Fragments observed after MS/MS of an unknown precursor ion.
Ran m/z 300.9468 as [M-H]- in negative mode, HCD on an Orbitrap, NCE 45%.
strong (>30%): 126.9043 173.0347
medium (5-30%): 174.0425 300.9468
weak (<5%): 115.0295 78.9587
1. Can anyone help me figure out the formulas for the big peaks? 174.0425 C9H6N2O2-, 173.0347 C9H5N2O2-, 126.9043 I-, 115.0295 C7H3N2-
2. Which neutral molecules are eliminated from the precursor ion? I (an iodine radical) to 174.0425; HI (hydrogen iodide) to 173.0347
3. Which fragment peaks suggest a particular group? 126.9043 = iodide
4. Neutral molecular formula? C9H7IN2O2
5. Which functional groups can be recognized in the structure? ester, methoxy, benzene ring, pyrazole
6. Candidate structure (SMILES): COC(=O)c1ccc2n[nH]c(I)c2c1
